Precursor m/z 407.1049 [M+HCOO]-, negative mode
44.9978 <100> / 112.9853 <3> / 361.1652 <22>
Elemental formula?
C17H14N8S
What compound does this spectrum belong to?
c-Met inhibitor 1
Structure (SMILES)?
Cn1cc(-c2ccc3nnc(Sc4ccc5nn(C)cc5c4)n3n2)cn1
Instrument:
Orbitrap ID-X
Energy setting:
NCE 15
